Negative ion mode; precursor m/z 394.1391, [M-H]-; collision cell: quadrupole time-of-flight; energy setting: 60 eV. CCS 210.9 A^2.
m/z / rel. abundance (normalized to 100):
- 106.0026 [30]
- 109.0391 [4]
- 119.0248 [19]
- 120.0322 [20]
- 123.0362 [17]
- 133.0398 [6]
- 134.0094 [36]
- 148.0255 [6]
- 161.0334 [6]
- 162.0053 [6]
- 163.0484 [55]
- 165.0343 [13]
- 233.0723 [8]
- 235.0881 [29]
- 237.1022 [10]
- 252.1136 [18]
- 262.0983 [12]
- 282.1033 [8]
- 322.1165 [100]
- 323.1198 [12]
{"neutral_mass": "395.1457", "precursor_ion": "C19H19F3N3O3-", "formula": "C19H20F3N3O3", "rdbe": "10", "groups": "carboxylic acid, amide, benzene ring, piperidine, pyrazole, trifluoromethyl", "smiles": "c1cccc(C2(C(=O)O)CCN(C(=O)c3cnn(CC)c3C(F)(F)F)CC2)c1"}
